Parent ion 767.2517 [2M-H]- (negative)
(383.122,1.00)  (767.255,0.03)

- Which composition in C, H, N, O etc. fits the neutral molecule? C18H19F3N2O4
- Identify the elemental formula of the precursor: C36H37F6N4O8-
- Calc. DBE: 9
- Instrument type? Bruker timsTOF Pro 2
- Which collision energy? 20 eV
- CCS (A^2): 261.3
